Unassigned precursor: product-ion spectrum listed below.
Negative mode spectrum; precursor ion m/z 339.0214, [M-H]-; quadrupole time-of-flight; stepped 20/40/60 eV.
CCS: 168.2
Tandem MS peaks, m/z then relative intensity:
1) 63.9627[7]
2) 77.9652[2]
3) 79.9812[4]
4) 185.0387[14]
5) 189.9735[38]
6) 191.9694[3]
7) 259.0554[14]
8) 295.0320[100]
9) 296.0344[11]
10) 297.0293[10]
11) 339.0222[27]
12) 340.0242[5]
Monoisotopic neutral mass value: 340.0285. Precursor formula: C14H12ClN2O4S-. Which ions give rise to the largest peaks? 295.0320 C13H12ClN2O2S-; 259.0554 C13H11N2O2S-; 189.9735 C6H5ClNO2S-; 185.0387 C7H9N2O2S-; 63.9627 O2S-. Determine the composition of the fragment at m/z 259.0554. C13H11N2O2S-. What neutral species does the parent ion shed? CO2 (carbon dioxide) to 295.0320. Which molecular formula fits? C14H13ClN2O4S. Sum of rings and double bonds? 9. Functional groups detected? carboxylic acid, sulfonamide, benzene ring, pyridine, aryl chloride. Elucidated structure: CC(NS(=O)(=O)c1cc(C(=O)O)ccc1Cl)c1ccccn1.
